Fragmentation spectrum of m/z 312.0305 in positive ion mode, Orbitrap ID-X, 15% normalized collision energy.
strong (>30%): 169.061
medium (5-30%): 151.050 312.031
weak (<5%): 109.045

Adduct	[M+H]+
Formula	C13H11Cl2N3O2
Fragments	151.050 C7H7N2O2+
Groups	amide; benzene ring; pyrazole; aryl chloride
Smiles	O=C(Nc1ccc(Cl)cc1Cl)c1cc2n(n1)CCCO2
